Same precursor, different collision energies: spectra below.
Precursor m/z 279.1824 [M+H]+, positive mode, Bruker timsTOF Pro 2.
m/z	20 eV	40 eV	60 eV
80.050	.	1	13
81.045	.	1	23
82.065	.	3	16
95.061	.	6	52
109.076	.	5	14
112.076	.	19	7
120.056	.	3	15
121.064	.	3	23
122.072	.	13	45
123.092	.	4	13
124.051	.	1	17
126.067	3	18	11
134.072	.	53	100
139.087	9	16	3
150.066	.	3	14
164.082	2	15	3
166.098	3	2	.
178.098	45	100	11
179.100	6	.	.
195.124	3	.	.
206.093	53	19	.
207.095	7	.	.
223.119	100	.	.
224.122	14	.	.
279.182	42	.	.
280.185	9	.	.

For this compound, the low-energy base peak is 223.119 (C10H15N4O2+) and the high-energy base peak is 134.072 (C7H8N3+).
Question: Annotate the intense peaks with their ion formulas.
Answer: 223.119 C10H15N4O2+; 206.093 C10H12N3O2+; 178.098 C9H12N3O+; 164.082 C8H10N3O+; 150.066 C7H8N3O+; 139.087 C7H11N2O+; 134.072 C7H8N3+; 126.067 C5H8N3O+
Question: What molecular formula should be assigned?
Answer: C14H22N4O2
Question: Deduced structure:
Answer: CC(C)COc1cncc(NC2CCC(=O)N(C)C2)n1
